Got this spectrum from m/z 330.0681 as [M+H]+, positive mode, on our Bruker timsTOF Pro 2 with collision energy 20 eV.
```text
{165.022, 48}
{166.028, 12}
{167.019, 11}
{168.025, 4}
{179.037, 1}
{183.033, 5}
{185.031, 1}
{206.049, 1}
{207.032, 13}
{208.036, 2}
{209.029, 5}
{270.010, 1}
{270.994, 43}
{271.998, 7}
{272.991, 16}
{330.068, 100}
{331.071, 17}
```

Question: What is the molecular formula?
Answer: C13H16ClN3O3S
Question: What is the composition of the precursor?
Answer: C13H17ClN3O3S+
Question: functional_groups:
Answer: amide, sulfone, pyridine, imidazole, aryl chloride
Question: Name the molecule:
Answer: 2-({6-chloroimidazo[1,2-a]pyridin-2-yl}methanesulfonyl)-N-(propan-2-yl)acetamide
Question: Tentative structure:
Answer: CC(C)NC(=O)CS(=O)(=O)Cc1cn2cc(Cl)ccc2n1
